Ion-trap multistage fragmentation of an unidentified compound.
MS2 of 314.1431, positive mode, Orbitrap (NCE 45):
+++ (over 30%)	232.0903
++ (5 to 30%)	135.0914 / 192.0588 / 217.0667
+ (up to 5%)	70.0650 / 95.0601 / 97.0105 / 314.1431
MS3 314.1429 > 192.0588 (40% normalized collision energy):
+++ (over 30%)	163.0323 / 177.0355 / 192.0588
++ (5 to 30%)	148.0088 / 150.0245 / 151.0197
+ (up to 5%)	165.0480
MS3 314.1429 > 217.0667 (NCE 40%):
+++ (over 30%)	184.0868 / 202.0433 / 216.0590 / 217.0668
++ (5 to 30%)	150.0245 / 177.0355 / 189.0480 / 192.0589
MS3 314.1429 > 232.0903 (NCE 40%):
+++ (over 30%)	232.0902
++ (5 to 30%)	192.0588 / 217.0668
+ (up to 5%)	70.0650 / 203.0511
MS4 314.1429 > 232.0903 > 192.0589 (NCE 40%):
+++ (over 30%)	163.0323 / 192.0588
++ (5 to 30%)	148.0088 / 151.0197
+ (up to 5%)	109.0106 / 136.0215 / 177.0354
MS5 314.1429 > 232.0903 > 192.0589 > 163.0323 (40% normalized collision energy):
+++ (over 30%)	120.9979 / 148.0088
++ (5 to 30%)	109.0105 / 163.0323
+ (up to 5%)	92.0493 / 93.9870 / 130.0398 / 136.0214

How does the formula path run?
C16H20N5S+ -(C7H10N2)-> C9H10N3S+
C16H20N5S+ -(C5H9N2)-> C11H11N3S+
C16H20N5S+ -(C4H6N2)-> C12H14N3S+ -(C3H4)-> C9H10N3S+ -(CH3N)-> C8H7N2S+
adduct: [M+H]+
formula: C16H19N5S
smiles: CCc1cc2c(N3CC(Cn4cc(C)cn4)C3)ncnc2s1
name: 1-[(1-{6-ethylthieno[2,3-d]pyrimidin-4-yl}azetidin-3-yl)methyl]-4-methyl-1H-pyrazole
